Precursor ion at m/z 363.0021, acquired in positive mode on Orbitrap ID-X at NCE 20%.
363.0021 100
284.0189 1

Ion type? [M+H]+
Formula: C16H11ClN2O2S2
Calculated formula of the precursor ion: C16H12ClN2O2S2+
Predicted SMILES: c1c(-c2ccc(Cl)cc2)nc2sc3cc(S(C)(=O)=O)ccc3n12
